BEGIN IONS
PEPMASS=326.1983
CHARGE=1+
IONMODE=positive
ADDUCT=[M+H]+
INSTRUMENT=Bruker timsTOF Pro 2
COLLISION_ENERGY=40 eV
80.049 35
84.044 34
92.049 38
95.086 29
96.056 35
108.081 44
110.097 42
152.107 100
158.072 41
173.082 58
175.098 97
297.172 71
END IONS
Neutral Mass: 325.1903
Precursor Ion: C18H24N5O+
Fragments: 297.172 C17H21N4O+; 175.098 C9H11N4+; 173.082 C9H9N4+; 158.072 C9H8N3+; 152.107 C9H14NO+; 110.097 C7H12N+; 108.081 C7H10N+; 92.049 C6H6N+
Formula: C18H23N5O
Rdbe: 10
Groups: amide; secondary amine; pyridine; piperidine; pyrazole
Smiles: c1(NC(=O)C2CC2C2CCNCC2)cnn(Cc2ccncc2)c1
Name: (1R,2S)-2-(piperidin-4-yl)-N-{1-[(pyridin-4-yl)methyl]-1H-pyrazol-4-yl}cyclopropane-1-carboxamide
